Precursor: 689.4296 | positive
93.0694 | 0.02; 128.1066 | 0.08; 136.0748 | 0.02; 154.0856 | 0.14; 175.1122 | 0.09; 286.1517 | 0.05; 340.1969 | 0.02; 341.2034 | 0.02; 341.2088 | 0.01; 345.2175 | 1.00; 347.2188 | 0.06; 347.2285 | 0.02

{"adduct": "[2M+H]+", "formula": "C20H28N2O3", "smiles": "N(CC1CCCc2cc(OC)ccc21)C(=O)N1C2CCC1CC(O)C2", "instrument": "Bruker timsTOF Pro 2", "collision_energy": "40 eV", "ccs": "266.8"}
